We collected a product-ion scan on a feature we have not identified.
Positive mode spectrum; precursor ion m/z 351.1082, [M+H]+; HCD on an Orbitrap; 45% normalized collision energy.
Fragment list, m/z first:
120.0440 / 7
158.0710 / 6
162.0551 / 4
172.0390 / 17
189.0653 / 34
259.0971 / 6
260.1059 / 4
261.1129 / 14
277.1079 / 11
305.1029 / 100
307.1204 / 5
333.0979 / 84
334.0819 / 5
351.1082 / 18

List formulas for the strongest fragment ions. 333.0979 C18H13N4O3+; 305.1029 C17H13N4O2+; 277.1079 C16H13N4O+; 261.1129 C16H13N4+; 120.0440 C7H6NO+. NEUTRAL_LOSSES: H2O (water) to 333.0979; CH2O2 (formic acid (or H2O + CO)) to 305.1029. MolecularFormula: C18H14N4O4. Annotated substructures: carboxylic acid, aniline nitrogen, benzene ring, pyrimidine. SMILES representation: O=C(O)c1ccc(Nc2ccnc(Nc3cccc(C(=O)O)c3)n2)cc1.
